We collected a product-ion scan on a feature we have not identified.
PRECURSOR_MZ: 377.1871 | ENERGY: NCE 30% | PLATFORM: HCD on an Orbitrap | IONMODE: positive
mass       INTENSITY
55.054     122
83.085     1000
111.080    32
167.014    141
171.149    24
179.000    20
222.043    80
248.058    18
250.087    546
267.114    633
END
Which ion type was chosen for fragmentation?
[M+H]+
What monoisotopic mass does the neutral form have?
376.1798
Which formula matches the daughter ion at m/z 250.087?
C13H13FNO3+
Which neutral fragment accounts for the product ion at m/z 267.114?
C7H10O
Formula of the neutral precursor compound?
C20H25FN2O4
Substructure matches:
carboxylic acid, amide, benzene ring, piperidine, aryl fluoride
Suggested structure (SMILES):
O=C(O)c1ccc(C(=O)N2CCC(NC(=O)C3CCCCC3)CC2)c(F)c1
